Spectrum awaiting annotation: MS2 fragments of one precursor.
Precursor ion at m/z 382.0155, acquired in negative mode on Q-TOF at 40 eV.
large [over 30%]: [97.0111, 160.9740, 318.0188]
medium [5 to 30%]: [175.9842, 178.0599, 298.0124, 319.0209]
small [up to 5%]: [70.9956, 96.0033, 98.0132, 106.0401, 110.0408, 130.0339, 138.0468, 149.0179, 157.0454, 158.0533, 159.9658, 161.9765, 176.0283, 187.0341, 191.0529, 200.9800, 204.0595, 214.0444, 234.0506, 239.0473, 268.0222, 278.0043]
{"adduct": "[M-H]-", "formula": "C12H12F3N3O4S2", "smiles": "Cc1cc(S(=O)(=O)Nc2cc(C)n(CC(F)(F)F)n2)sc1C(=O)O"}
